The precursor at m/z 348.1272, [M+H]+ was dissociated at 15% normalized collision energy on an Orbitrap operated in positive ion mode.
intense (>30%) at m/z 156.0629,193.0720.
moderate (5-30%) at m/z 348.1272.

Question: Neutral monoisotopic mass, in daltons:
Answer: 347.1205
Question: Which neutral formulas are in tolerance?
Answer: C13H16F3N5O3 (-1.7 ppm), C9H23FN5O4PS (+2.0 ppm), C19H14FN5O (+4.9 ppm); 35 CHNOPSFCl formulas within 5 ppm
Question: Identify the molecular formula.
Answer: C13H16F3N5O3
Question: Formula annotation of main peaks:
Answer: 193.0720 C8H9N4O2+; 156.0629 C5H9F3NO+
Question: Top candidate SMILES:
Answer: Cn1c(=O)c2[nH]c(CN3CCC(O)(C(F)(F)F)C3)nc2n(C)c1=O
